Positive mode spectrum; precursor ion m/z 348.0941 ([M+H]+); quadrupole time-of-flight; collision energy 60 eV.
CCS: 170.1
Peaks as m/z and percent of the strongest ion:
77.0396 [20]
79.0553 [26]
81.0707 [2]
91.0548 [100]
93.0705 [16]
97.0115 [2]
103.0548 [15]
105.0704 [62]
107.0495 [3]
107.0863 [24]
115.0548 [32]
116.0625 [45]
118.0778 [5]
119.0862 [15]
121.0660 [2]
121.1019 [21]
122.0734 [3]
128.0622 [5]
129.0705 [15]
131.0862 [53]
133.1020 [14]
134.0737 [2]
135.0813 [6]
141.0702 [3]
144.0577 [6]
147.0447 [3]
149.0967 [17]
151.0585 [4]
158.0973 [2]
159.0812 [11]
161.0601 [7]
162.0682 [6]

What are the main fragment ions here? 131.0862 C10H11+, 121.1019 C9H13+, 116.0625 C9H8+, 115.0548 C9H7+, 91.0548 C7H7+. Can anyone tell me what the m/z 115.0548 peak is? C9H7+. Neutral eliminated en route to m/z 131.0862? C4H11NO5S2. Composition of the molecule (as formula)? C14H21NO5S2. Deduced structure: C(CNS(=O)(=O)c1c(C)cc(C)c(CC(=O)O)c1C)S(C)=O.
